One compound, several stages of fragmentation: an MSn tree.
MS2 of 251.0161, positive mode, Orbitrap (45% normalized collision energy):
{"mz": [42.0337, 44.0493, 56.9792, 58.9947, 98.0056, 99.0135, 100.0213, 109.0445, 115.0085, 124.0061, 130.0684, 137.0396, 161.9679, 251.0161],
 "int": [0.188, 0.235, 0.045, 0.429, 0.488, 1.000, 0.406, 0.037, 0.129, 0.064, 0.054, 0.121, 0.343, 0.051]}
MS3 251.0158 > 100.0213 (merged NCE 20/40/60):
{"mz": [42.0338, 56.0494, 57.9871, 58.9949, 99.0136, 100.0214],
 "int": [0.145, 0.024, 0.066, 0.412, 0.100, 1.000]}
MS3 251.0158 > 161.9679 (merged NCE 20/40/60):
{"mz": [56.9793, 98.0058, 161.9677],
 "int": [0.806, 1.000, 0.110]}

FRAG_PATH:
C7H11N2O4S2+ -(C3H5NO4S)-> C4H6NS+
C7H11N2O4S2+ -(C3H7NO2)-> C4H4NO2S2+
ADDUCT: [M+H]+
FORMULA: C7H10N2O4S2
SMILES: Cc1ncc(S(=O)(=O)N(C)CC(=O)O)s1
